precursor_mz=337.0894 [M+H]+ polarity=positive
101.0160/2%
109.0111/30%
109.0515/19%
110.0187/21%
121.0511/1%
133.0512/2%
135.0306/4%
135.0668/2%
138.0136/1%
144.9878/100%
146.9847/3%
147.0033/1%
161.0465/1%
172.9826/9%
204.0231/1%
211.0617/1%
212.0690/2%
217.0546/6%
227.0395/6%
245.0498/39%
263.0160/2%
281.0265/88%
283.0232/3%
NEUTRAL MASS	336.0812
FORMULA	C15H17ClN4OS
PRECURSOR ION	C15H18ClN4OS+
FRAGMENTS	281.0265 C11H10ClN4OS+; 245.0498 C11H9N4OS+; 144.9878 C6H6ClS+
NEUTRAL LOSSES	C4H8 (butene) to 281.0265
RDBE	9
GROUPS	amide; nitrile; thiophene; pyrazole; aryl chloride
SMILES	CC(C(=O)Nc1nn(C(C)(C)C)cc1C#N)c1ccc(Cl)s1
NAME	N-(1-tert-butyl-4-cyano-1H-pyrazol-3-yl)-2-(5-chlorothiophen-2-yl)propanamide
INSTRUMENT	Bruker timsTOF Pro 2
COLLISION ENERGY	20/40/60 eV combined
CCS	181.2
